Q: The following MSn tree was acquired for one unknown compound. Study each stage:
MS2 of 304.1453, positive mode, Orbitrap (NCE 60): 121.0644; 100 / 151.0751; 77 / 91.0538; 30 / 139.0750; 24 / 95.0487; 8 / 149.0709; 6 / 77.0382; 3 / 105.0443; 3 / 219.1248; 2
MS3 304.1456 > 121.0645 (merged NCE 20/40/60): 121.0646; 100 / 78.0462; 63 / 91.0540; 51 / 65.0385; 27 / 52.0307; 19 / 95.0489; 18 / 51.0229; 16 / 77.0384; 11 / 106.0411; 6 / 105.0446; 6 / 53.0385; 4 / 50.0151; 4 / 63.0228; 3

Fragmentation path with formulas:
C16H19FN3O2+ -(C8H10FN3O)-> C8H9O+
1. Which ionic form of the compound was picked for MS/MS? [M+H]+
2. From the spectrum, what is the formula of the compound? C16H18FN3O2
3. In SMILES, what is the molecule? COc1ccc(CNc2ncnc(C3CC3)c2F)c(OC)c1
